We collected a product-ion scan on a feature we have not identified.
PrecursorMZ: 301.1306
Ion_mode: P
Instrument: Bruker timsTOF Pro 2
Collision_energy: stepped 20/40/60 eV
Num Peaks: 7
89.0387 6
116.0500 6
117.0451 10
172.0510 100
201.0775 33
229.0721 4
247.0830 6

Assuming [M+H]+, subtracting the adduct gives 301.1306 - 1.0073 = 300.1233 Da for the neutral.
formula_candidates=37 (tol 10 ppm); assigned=C15H16N4O3; error=+3.6 ppm; rdbe=10
Fragment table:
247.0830 C11H11N4O3+, loss of C4H6
229.0721 C11H9N4O2+, loss of C4H8O
201.0775 C10H9N4O+, loss of C5H8O2
172.0510 C9H6N3O+, loss of C6H11NO2
Each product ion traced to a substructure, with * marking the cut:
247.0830 *OC(=O)CNC(=O)c1cnn(-c2ccccc2)n1
229.0721 *C(=O)CNC(=O)c1cnn(-c2ccccc2)n1
201.0775 *CNC(=O)c1cnn(-c2ccccc2)n1
172.0510 *C(=O)c1cnn(-c2ccccc2)n1
Our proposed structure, O=C(CNC(=O)c1cnn(-c2ccccc2)n1)OCC1CC1, matches the formula C15H16N4O3.
